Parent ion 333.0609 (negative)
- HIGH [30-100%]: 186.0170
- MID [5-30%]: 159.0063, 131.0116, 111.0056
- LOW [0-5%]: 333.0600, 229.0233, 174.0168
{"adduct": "[M-H]-", "neutral_mass": "334.0678", "formula": "C15H9F3N4O2", "precursor_ion": "C15H8F3N4O2-", "fragments": "186.0170 C8H3F3NO-, 174.0168 C7H3F3NO-, 159.0063 C7H2F3O-, 131.0116 C6H2F3-, 111.0056 C6HF2-", "smiles": "O=C(NCc1nc(-c2ccccn2)no1)c1cc(F)c(F)c(F)c1", "name": "3,4,5-trifluoro-N-{[3-(pyridin-2-yl)-1,2,4-oxadiazol-5-yl]methyl}benzamide", "instrument": "Bruker timsTOF Pro 2", "collision_energy": "stepped 20/40/60 eV", "ccs": "176.4"}
